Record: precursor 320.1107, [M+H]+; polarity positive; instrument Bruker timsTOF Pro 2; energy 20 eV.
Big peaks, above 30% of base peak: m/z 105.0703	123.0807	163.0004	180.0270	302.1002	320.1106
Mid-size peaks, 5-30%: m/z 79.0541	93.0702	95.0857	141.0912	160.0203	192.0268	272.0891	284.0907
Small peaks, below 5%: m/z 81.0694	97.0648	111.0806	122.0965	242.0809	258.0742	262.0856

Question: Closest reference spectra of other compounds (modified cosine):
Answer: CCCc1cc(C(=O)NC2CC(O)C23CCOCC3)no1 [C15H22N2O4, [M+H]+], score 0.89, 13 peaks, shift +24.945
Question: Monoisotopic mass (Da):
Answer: 319.1031
Question: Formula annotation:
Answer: C14H16F3NO4
Question: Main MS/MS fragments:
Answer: 302.1002 C14H15F3NO3+, 123.0807 C8H11O+, 105.0703 C8H9+
Question: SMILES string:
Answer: O=C(NC1CC(O)C12CCOCC2)c1ccoc1C(F)(F)F
Question: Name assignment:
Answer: N-[(1R,3R)-3-hydroxy-7-oxaspiro[3.5]nonan-1-yl]-2-(trifluoromethyl)furan-3-carboxamide
